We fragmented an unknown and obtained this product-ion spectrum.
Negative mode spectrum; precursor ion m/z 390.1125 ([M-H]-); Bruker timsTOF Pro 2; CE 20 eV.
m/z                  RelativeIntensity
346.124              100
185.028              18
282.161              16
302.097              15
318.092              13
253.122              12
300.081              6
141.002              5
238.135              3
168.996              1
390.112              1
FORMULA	C18H21N3O5S
NAME	2-ethoxy-5-{[4-(1-methyl-1H-pyrazol-5-yl)-1,2,3,6-tetrahydropyridin-1-yl]sulfonyl}benzoic acid
SMILES	c1cc(S(=O)(=O)N2CC=C(c3ccnn3C)CC2)cc(C(=O)O)c1OCC
